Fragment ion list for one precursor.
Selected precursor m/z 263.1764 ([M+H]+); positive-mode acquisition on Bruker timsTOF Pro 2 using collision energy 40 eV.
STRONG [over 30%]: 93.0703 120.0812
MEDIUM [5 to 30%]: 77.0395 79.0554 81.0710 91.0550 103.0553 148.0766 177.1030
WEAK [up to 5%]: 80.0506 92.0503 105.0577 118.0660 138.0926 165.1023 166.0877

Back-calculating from [M+H]+, 263.1764 - 1.0073 yields a neutral mass of 262.1691 Da.
Mass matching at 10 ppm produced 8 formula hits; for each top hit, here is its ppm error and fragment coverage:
C8H22N8S +1.2 ppm, 31%
C15H22N2O2 +3.8 ppm, 100%
C8H19FN8O +9.7 ppm, 39%
Fragments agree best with C15H22N2O2, which has 6 rings plus double bonds and a +3.8 ppm error.
With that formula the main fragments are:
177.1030 C10H13N2O+, loss of C5H10O
148.0766 C9H10NO+, loss of C6H13NO
120.0812 C8H10N+, loss of C7H13NO2
103.0553 C8H7+, loss of C7H16N2O2
91.0550 C7H7+, loss of C8H16N2O2
81.0710 C6H9+, loss of C9H14N2O2
79.0554 C6H7+, loss of C9H16N2O2
77.0395 C6H5+, loss of C9H18N2O2
Here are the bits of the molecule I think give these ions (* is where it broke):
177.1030 *CN(*)C(=O)c1cccc(C(C)C)n1
148.0766 *C(=O)c1cccc(C(C)C)n1
120.0812 *c1cccc(C(C)C)n1
Result: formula C15H22N2O2, SMILES CC(C)c1cccc(C(=O)N2CCC(O)C2(C)C)n1
